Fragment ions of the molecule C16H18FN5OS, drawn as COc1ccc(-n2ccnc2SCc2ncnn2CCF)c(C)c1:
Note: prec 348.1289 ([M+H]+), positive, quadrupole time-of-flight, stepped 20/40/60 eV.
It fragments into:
m/z = 144.0683,146.0840,172.0633,174.0802,187.0871,189.1025,220.0666,348.1295
height = 8,6,34,6,92,25,8,100
ann = -,-,-,-,C11H11N2O+,C11H13N2O+,-,C16H19FN5OS+
